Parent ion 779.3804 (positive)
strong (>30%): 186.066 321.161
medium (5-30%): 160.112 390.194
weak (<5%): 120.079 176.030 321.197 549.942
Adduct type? [2M+H]+. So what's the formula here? C22H23N5O2. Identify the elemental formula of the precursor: C44H47N10O4+. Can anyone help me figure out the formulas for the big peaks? 390.194 C22H24N5O2+, 321.161 C20H21N2O2+, 186.066 C10H8N3O+, 160.112 C11H14N+, 120.079 C8H10N+. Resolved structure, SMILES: Cc1ccc(N2CCCC(NC(=O)c3ccccc3Cn3cncn3)C2=O)cc1. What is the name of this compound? N-[1-(4-methylphenyl)-2-oxopiperidin-3-yl]-2-[(1H-1,2,4-triazol-1-yl)methyl]benzamide. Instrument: Bruker timsTOF Pro 2. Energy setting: 60 eV. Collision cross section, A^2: 259.6.
